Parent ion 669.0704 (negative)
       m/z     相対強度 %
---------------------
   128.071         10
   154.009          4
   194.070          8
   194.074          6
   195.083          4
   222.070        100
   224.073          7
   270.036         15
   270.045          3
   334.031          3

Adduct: [2M-H]-. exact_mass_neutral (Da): 335.0394. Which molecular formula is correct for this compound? C13H15ClFNO4S. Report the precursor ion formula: C26H29Cl2F2N2O8S2-. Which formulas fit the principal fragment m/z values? 270.036 C12H13ClNO2S-, 128.071 C6H10NO2-. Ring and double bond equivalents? 6. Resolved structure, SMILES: c1(F)cccc(Cl)c1CS(=O)(=O)N1CCCC(C(=O)O)C1. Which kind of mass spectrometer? Bruker timsTOF Pro 2. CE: 60 eV. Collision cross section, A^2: 228.2.
